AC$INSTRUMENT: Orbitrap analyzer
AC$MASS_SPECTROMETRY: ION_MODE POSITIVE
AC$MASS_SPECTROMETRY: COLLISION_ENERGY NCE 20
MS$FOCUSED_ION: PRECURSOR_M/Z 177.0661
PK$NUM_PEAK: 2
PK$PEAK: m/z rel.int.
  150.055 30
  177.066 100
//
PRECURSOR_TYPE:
[M+H]+
Which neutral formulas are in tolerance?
C9H8N2O2 (+1.4 ppm)
Predicted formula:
C9H8N2O2
List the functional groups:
carboxylic acid, pyridine, imidazole
Best-matching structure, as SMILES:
Cc1ncn2ccc(C(=O)O)cc12
